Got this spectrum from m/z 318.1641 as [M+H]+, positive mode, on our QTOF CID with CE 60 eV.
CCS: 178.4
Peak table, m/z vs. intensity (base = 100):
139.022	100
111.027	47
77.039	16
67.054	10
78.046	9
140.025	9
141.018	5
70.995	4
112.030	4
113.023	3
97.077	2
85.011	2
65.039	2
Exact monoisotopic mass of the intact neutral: 317.1562
Precursor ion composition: C17H24N3OS+
List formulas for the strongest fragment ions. 139.022 C7H7OS+; 111.027 C6H7S+; 67.054 C5H7+
Assign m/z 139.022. C7H7OS+
Precursor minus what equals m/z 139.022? C10H17N3
Elemental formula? C17H23N3OS
Unsaturation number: 8
functional_groups: amide, piperidine, thiophene, imidazole
Suggested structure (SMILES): CCc1nccn1C1CCCN(C(=O)c2cc(C)sc2C)C1
Exam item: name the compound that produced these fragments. 1-(2,5-dimethylthiophene-3-carbonyl)-3-(2-ethyl-1H-imidazol-1-yl)piperidine
